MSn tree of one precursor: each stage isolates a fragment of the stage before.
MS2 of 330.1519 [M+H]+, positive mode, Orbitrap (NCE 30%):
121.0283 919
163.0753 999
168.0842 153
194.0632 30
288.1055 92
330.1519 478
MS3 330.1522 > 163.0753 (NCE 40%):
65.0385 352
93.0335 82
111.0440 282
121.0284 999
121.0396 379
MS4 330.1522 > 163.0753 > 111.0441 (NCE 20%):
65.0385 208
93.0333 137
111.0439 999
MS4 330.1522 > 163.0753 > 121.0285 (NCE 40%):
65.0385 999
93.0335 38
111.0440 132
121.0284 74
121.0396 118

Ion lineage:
C19H24NO2S+ -(C9H13NS)-> C10H11O2+ -(C4H4)-> C6H7O2+
C19H24NO2S+ -(C9H13NS)-> C10H11O2+ -(C3H6)-> C7H5O2+
FORMULA: C19H23NO2S
SMILES: CC(C)Oc1ccc(C(=O)N2CCC(c3ccsc3)CC2)cc1
